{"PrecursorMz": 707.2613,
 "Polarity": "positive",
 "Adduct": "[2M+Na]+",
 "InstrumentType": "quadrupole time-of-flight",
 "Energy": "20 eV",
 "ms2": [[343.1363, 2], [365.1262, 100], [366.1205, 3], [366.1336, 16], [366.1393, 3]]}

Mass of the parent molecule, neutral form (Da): 342.1368
Molecular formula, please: C22H18N2O2
